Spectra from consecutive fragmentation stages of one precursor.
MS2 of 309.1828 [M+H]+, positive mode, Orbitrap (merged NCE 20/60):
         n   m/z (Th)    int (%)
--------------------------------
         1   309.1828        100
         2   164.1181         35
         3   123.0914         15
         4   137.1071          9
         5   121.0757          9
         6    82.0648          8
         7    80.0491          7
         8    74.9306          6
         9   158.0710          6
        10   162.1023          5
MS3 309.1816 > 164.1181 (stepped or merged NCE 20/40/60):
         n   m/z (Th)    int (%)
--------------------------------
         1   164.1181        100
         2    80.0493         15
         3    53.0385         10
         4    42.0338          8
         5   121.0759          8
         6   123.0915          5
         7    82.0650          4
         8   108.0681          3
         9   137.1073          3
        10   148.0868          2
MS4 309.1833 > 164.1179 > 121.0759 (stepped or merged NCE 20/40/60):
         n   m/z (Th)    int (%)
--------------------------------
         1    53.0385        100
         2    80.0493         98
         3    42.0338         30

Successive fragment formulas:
C17H21N6+ -(C8H7N3)-> C9H14N3+ -(C2H5N)-> C7H9N2+
Determine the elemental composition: C17H20N6. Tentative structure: Cc1nc(C)nc(N2CCN(c3cnccc3C#N)CC2)c1C.
